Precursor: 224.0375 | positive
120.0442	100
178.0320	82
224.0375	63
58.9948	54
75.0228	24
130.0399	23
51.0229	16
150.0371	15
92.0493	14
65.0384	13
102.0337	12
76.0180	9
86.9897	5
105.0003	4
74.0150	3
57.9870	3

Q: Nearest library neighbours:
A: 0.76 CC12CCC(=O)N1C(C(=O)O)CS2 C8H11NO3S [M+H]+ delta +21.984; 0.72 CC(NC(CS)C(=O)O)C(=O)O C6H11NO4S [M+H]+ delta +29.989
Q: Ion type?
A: [M+H]+
Q: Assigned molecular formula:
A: C10H9NO3S
Q: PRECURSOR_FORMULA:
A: C10H10NO3S+
Q: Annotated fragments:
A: 178.0320 C9H8NOS+; 150.0371 C8H8NS+; 120.0442 C7H6NO+; 102.0337 C7H4N+; 92.0493 C6H6N+; 75.0228 C6H3+; 65.0384 C5H5+; 58.9948 C2H3S+
Q: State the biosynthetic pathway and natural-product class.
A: Alkaloids; Serine alkaloids
Q: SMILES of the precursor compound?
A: O=C(O)C1CSC(c2ccccc2O)=N1
Q: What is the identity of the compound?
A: Dihydroaeruginoic acid
Q: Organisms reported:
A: Zymoseptoria tritici, Septoria tritici
Q: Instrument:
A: Orbitrap ID-X, MSn scans merged into one pseudo-MS2
Q: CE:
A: NCE 20/30/40/60 merged
